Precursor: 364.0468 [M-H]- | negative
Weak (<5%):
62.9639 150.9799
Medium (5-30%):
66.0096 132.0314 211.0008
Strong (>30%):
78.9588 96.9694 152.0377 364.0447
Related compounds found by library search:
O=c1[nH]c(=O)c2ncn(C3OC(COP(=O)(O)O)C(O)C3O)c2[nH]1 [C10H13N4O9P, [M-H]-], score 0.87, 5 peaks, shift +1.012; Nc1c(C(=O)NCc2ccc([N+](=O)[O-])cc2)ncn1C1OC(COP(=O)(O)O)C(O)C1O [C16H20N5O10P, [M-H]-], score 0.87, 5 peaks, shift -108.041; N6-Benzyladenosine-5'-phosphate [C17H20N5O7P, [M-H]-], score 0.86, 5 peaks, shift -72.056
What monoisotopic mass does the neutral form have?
365.0537
What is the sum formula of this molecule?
C10H13FN5O7P
What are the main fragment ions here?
152.0377 C5H3FN5-; 96.9694 H2O4P-; 78.9588 O3P-
Seeing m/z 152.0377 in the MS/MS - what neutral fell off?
C5H9O7P
Any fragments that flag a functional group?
96.9694 = dihydrogen phosphate, 78.9588 = metaphosphate
Can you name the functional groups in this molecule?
alcohol; phosphate; imidazole; pyrimidine; aryl fluoride
Which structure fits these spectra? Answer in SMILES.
Nc1nc(F)nc2c1ncn2C1OC(COP(=O)(O)O)C(O)C1O
Which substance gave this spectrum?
fludarabine phosphate
Which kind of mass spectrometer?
Orbitrap ID-X, MSn scans merged into one pseudo-MS2
CE:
merged NCE 20/30/40/60
